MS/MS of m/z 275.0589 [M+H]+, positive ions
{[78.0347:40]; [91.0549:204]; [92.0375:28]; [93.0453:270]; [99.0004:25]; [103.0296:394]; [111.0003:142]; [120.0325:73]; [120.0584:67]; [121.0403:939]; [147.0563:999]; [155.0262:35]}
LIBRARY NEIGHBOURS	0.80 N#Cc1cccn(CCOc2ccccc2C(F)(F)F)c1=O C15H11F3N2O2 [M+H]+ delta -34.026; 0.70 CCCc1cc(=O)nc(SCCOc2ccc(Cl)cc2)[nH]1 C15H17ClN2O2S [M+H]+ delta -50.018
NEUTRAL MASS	274.0509
CANDIDATE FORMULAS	C7H11ClN8S (+0.1 ppm), C14H11ClN2O2 (+2.6 ppm), C11H15Cl2F3 (+4.9 ppm), C8H13ClF2N2O4 (-5.7 ppm), C8H11F4N2O2P (+8.0 ppm); 45 CHNOPSFCl formulas within 10 ppm
FORMULA	C14H11ClN2O2
FRAGMENTS	121.0403 C6H5N2O+, 111.0003 C6H4Cl+, 103.0296 C6H3N2+, 93.0453 C5H5N2+, 91.0549 C7H7+
SMILES	N#Cc1cccn(CCOc2ccc(Cl)cc2)c1=O
NAME	1-[2-(4-chlorophenoxy)ethyl]-2-oxo-1,2-dihydropyridine-3-carbonitrile
INSTRUMENT	Bruker timsTOF Pro 2
COLLISION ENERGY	40 eV
CCS	163.3
